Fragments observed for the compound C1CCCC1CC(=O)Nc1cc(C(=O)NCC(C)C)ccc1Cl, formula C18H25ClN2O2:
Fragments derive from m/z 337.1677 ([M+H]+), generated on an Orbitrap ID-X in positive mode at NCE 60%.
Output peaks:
big peaks at m/z 55.0539 83.0850 128.0257 228.1019.
mid-size peaks at m/z 57.0695 132.0439 154.0050 160.0390 200.1069 202.1224 264.0788.
small peaks at m/z 69.0694 93.0569 144.0208 171.0318 196.0158.
